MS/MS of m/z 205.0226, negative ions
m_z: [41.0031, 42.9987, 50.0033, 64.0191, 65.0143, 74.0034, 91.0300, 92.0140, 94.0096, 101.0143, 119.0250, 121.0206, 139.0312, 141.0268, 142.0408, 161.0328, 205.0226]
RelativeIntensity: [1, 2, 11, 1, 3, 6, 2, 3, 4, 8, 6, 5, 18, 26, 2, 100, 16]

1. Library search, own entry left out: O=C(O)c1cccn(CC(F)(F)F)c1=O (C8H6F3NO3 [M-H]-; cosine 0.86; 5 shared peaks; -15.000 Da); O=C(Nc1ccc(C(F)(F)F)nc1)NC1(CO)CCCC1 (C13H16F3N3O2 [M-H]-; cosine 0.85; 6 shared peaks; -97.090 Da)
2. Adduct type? [M-H]-
3. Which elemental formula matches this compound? C7H5F3N2O2
4. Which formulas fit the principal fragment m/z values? 161.0328 C6H4F3N2-, 141.0268 C6H3F2N2-, 139.0312 C6H4FN2O-, 119.0250 C6H3N2O-, 101.0143 C6HN2-
5. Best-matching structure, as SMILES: Nc1ccc(C(F)(F)F)nc1C(=O)O
6. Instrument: Orbitrap ID-X, MSn scans merged into one pseudo-MS2
7. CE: stepped or merged NCE 20/30/40/60
